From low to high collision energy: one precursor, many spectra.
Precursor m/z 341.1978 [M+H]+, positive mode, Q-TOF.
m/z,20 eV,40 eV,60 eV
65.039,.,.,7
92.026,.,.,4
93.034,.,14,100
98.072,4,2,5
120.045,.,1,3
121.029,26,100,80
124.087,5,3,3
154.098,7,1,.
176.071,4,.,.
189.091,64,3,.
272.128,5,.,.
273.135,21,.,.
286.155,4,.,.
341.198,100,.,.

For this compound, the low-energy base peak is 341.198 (C19H25N4O2+) and the high-energy base peak is 93.034 (C6H5O+).
Q: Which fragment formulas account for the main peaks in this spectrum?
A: 273.135 C14H17N4O2+, 189.091 C12H13O2+, 121.029 C7H5O2+, 93.034 C6H5O+
Q: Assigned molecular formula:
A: C19H24N4O2
Q: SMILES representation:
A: Cc1nc(C)n(C2CN(C(=O)c3cccc(OCC=C(C)C)c3)C2)n1
